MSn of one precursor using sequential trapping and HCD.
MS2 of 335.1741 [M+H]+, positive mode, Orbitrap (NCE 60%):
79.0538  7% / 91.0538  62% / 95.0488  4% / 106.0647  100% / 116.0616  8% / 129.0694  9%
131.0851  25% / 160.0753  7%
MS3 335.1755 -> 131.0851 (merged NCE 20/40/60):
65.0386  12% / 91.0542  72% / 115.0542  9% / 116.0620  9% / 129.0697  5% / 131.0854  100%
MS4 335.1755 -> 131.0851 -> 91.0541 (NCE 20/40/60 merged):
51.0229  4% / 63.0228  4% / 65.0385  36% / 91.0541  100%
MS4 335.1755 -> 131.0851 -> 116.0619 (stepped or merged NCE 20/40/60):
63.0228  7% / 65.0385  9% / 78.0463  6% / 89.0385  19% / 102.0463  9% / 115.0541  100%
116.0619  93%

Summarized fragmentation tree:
C21H23N2O2+ -(C11H12N2O2)-> C10H11+ -(C3H4)-> C7H7+
C21H23N2O2+ -(C11H12N2O2)-> C10H11+ -(CH3)-> C9H8+
1. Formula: C21H22N2O2
2. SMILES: O=C(NCC1CC1c1ccccc1)C1CC(=O)N(c2ccccc2)C1
